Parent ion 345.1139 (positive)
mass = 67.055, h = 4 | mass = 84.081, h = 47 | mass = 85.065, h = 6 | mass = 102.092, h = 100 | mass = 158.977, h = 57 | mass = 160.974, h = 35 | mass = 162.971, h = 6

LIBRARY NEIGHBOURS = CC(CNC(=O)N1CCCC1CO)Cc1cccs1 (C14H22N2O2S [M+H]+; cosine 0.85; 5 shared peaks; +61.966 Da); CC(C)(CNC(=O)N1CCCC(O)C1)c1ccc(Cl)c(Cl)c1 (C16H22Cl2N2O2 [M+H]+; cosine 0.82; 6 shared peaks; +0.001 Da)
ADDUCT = [M+H]+
CANDIDATE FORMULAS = C16H22Cl2N2O2 (+2.3 ppm), C10H19F6N2O2P (-6.4 ppm), C10H14F2N10S (-7.4 ppm), C12H17F5N4S (-8.1 ppm), C20H16N4S (-8.6 ppm); 92 CHNOPSFCl formulas within 10 ppm
FORMULA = C16H22Cl2N2O2
PRECURSOR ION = C16H23Cl2N2O2+
FRAGMENTS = 158.977 C7H5Cl2+, 102.092 C5H12NO+, 85.065 C5H9O+, 84.081 C5H10N+, 67.055 C5H7+
GROUPS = alcohol, urea, benzene ring, pyrrolidine, aryl chloride
SMILES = CCCC(NC(=O)N1CCCC1CO)c1ccc(Cl)c(Cl)c1
NAME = N-[1-(3,4-dichlorophenyl)butyl]-2-(hydroxymethyl)pyrrolidine-1-carboxamide
INSTRUMENT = Bruker timsTOF Pro 2
COLLISION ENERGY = 40 eV
CCS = 186.7
